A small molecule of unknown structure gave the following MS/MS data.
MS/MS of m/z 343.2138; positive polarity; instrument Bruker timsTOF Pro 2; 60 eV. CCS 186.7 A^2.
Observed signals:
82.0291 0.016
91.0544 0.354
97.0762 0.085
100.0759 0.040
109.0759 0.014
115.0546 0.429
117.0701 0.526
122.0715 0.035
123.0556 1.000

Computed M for [M+H]+: 343.2138 - 1.0073 = 342.2065
10 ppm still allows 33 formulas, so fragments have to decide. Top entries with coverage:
C12H26N10S +0.8 ppm, 100%
C19H26N4O2 +2.8 ppm, 100%
C14H27ClN8 +5.3 ppm, 83%
C12H23FN10O +7.3 ppm, 100%
C14H24F2N8 -7.8 ppm, 100%
Fragment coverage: C19H26N4O2 equals C12H26N10S. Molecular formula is C19H26N4O2 (+2.8 ppm, RDBE 9).
Fragments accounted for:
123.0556 C6H7N2O+, loss of C13H20N2O
117.0701 C9H9+, loss of C10H18N4O2
115.0546 C9H7+, loss of C10H20N4O2
97.0762 C5H9N2+, loss of C14H18N2O2
91.0544 C7H7+, loss of C12H20N4O2; benzyl/tropylium
Bond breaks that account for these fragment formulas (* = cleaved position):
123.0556 *C(=O)c1cc(C)nn1C
117.0701 *CC(*)Cc1ccccc1
115.0546 *CC(*)Cc1ccccc1
97.0762 *c1cc(C)nn1C
Identified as 1,3-dimethyl-N-[1-(morpholin-4-yl)-3-phenylpropan-2-yl]-1H-pyrazole-5-carboxamide (C19H26N4O2); SMILES: c1c(C)nn(C)c1C(=O)NC(Cc1ccccc1)CN1CCOCC1
